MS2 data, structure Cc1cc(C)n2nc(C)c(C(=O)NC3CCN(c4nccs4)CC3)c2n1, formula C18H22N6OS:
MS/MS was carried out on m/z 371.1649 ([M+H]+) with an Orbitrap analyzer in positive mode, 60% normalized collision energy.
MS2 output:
Large: [206.092]
Medium: [133.076 160.087 [C9H10N3+] 188.082 [C10H10N3O+]]
Small: [113.017 [C4H5N2S+] 125.071 [C6H9N2O+]]
